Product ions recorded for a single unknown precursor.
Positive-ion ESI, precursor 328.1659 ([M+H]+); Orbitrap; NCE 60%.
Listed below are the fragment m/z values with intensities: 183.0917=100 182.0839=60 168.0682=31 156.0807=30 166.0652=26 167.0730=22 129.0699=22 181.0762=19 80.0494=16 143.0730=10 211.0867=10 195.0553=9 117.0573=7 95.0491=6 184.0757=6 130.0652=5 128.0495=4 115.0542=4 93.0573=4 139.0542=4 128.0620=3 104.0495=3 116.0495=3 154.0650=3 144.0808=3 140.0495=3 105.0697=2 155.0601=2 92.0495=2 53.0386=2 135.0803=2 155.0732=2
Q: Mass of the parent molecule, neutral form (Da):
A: 327.1583
Q: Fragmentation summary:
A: 183.0917 C12H11N2+, 182.0839 C12H10N2+, 168.0682 C11H8N2+, 167.0730 C12H9N+, 166.0652 C12H8N+
Q: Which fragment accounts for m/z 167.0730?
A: C12H9N+
Q: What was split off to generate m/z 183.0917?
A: C6H11NO3
Q: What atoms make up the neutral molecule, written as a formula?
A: C18H21N3O3
Q: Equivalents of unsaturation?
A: 10
Q: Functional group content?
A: amide, benzene ring, pyrazole
Q: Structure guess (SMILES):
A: O=C(NCC1COCCO1)c1cnn(-c2ccccc2)c1C1CC1
